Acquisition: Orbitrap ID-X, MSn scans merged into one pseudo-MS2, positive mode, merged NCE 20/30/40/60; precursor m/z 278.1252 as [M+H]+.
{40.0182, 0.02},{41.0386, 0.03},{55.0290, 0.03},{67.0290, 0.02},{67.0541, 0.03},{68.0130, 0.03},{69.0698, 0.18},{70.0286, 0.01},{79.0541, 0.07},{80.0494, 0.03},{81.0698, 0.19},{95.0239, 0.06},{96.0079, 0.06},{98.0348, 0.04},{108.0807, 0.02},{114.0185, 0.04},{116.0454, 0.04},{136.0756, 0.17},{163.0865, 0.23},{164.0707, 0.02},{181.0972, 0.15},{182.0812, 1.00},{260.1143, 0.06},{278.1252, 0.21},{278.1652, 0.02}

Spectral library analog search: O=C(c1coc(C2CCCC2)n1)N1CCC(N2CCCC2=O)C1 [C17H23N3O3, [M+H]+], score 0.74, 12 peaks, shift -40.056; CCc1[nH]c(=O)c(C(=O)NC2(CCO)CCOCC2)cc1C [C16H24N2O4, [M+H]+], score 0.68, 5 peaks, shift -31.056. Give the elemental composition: C12H15N5O3. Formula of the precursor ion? C12H16N5O3+. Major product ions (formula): 260.1143 C12H14N5O2+, 181.0972 C9H13N2O2+, 163.0865 C9H11N2O+, 136.0756 C8H10NO+, 98.0348 C3H4N3O+, 96.0079 C4H2NO2+, 95.0239 C4H3N2O+, 69.0698 C5H9+. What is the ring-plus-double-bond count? 8. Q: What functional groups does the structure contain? amide. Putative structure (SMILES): c1(C2CCCC2)nc(C(=O)NCc2nc(=O)[nH][nH]2)co1.
